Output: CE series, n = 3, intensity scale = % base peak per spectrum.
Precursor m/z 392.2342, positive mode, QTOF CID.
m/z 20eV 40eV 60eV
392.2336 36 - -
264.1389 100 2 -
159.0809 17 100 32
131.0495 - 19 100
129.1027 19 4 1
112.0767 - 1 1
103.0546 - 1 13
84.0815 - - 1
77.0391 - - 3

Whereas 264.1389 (C18H18NO+) is the most intense fragment under gentle conditions, 131.0495 (C9H7O+) prevails under harsh ones.
Anyone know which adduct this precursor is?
[M+H]+
Elemental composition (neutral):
C24H29N3O2
Propose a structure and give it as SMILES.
NC(=O)C1CCCN(Cc2ccc(NC(=O)c3ccc(C4CCC4)cc3)cc2)C1
